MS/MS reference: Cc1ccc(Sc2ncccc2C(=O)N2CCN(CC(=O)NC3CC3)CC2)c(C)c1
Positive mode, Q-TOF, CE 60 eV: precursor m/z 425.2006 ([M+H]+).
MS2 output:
strong (>30%): 227.0408 242.0643 [C14H12NOS+]
medium (5-30%): 97.0768 [C5H9N2+] 110.0067 [C5H4NS+] 138.0016 [C6H4NOS+] 179.0281 [C8H7N2OS+] 181.0896 198.0378 [C12H8NS+] 199.0456 [C12H9NS+] 209.0840 210.0922 213.0610 [C13H11NS+] 214.0689 [C13H12NS+] 215.0623 [C12H11N2S+]
weak (<5%): 180.0815 200.0830 [C11H10N3O+] 212.0531 [C13H10NS+] 226.0328 [C13H8NOS+] 240.0483 [C14H10NOS+]
Ion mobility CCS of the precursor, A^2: 206.8
